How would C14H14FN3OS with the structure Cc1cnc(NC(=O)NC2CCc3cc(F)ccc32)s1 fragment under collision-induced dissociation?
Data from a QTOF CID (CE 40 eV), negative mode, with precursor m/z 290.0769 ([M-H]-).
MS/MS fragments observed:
MAJOR: 113.017
MODERATE: 79.029,97.993
MINOR: 86.006
